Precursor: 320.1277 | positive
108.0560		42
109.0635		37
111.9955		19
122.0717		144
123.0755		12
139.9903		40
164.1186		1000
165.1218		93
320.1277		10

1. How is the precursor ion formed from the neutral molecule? [M+H]+
2. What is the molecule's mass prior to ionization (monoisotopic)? 319.1200
3. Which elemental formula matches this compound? C15H18ClN5O
4. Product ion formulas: 164.1186 C9H14N3+, 139.9903 C6H3ClNO+, 122.0717 C6H8N3+, 108.0560 C5H6N3+
5. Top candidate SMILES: c1ncc(C(=O)NCCc2nnc3n2CCCCC3)cc1Cl
6. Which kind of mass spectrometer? Bruker timsTOF Pro 2
7. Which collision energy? 40 eV
8. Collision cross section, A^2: 179.0
